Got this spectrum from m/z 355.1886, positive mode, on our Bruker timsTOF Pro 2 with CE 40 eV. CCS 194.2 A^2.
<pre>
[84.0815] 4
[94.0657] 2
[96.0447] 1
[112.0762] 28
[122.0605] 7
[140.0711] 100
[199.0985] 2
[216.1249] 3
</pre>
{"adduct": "[M+H]+", "neutral_mass": "354.1804", "formula": "C18H22N6O2", "fragments": "140.0711 C7H10NO2+, 122.0605 C7H8NO+, 112.0762 C6H10NO+", "smiles": "Cc1nc(C#N)cc(N2CC3CC2CN3C(=O)CC2CCN(C)C2=O)n1"}
